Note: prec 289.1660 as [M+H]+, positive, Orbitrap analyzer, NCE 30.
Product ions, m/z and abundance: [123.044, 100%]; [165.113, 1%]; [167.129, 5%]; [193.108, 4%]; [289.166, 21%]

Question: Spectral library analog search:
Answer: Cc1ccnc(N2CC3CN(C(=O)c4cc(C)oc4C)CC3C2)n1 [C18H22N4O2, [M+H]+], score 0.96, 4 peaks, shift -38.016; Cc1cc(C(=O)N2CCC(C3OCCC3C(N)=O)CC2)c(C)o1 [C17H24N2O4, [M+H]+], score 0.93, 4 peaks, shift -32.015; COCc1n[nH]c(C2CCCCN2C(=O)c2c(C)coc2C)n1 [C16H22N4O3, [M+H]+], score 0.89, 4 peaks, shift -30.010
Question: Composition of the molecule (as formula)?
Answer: C15H20N4O2
Question: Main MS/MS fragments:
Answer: 193.108 C9H13N4O+; 167.129 C8H15N4+; 123.044 C7H7O2+
Question: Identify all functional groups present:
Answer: amide, piperazine, furan, imidazole
Question: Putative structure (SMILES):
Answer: Cc1cc(C(=O)N2CCN(c3nccn3C)CC2)c(C)o1
